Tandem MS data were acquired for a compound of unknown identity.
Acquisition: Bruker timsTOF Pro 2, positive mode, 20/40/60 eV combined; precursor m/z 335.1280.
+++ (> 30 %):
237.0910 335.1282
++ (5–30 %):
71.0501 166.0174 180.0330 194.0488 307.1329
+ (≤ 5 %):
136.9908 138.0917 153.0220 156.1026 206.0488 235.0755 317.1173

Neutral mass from [M+H]+: 335.1280 - 1.0073 = 334.1207 Da.
Mass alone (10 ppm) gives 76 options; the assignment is C16H19ClN4O2, error +3.2 ppm, RDBE 9.
Interpretation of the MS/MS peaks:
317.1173 C16H18ClN4O+, loss of water (H2O)
307.1329 C15H20ClN4O+, loss of carbon monoxide (CO)
194.0488 C9H9ClN3+, loss of C7H11NO2
180.0330 C8H7ClN3+, loss of C8H13NO2
166.0174 C7H5ClN3+, loss of C9H15NO2
156.1026 C8H14NO2+, loss of C8H6ClN3
71.0501 C4H7O+, loss of C12H13ClN4O
Assigned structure N#Cc1cnc(N2CCCN(C(=O)C3CCCO3)CC2)c(Cl)c1; molecular formula C16H19ClN4O2.
